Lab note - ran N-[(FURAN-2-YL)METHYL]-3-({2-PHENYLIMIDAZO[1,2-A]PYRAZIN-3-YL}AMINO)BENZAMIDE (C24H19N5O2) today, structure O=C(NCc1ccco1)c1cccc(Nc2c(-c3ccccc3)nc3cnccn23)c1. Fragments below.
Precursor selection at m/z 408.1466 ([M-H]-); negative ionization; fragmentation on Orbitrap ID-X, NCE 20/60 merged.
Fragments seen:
| 41.9980 | 8 |
| 120.0447 | 3 |
| 207.0666 | 3 |
| 208.0744 | 13 |
| 209.0822 | 15 |
| 283.0979 | 6 |
| 284.1059 | 5 |
| 285.1136 | 7 |
| 310.1086 | 4 |
| 326.1040 | 3 |
| 328.1198 | 4 |
| 408.1466 | 100 |
